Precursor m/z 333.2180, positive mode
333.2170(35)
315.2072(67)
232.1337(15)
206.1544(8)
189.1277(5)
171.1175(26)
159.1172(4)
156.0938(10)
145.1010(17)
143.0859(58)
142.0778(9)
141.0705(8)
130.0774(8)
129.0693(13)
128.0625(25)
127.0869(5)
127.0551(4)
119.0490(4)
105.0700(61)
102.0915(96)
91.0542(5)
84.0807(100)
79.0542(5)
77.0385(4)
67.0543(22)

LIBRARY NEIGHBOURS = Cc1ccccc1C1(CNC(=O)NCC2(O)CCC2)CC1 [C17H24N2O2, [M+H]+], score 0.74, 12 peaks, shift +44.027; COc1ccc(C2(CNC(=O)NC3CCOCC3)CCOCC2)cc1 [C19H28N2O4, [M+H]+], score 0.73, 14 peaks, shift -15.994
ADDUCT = [M+H]+
FORMULA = C19H28N2O3
PRECURSOR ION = C19H29N2O3+
FRAGMENTS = 315.2072 C19H27N2O2+, 171.1175 C13H15+, 143.0859 C11H11+, 128.0625 C10H8+, 105.0700 C8H9+, 102.0915 C5H12NO+, 84.0807 C5H10N+, 67.0543 C5H7+
NEUTRAL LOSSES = H2O (water) to 315.2072
GROUPS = alcohol, urea, benzene ring
SMILES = Cc1ccc(C2(CNC(=O)NCC3(O)CCC3)CCOCC2)cc1
INSTRUMENT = Bruker timsTOF Pro 2
COLLISION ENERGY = stepped 20/40/60 eV
CCS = 178.9
